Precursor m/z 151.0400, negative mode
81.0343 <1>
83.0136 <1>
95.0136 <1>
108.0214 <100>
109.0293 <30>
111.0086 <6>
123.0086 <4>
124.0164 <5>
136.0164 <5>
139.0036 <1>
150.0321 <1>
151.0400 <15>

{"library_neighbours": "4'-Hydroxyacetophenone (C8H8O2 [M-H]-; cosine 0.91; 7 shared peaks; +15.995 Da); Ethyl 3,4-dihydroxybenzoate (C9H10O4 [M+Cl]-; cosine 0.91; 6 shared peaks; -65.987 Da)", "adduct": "[M-H]-", "candidate_formulas": "C8H8O3 (-0.4 ppm), C6H10F2S (+1.0 ppm)", "formula": "C8H8O3", "fragments": "136.0164 C7H4O3-; 109.0293 C6H5O2-; 108.0214 C6H4O2-", "class": "Organic oxygen compounds > Organooxygen compounds > Carbonyl compounds", "smiles": "CC(=O)c1ccc(O)c(O)c1", "name": "3',4'-Dihydroxyacetophenone", "reported_from": "Picea obovata, Picea glauca", "instrument": "Orbitrap ID-X", "collision_energy": "45% (normalized)"}
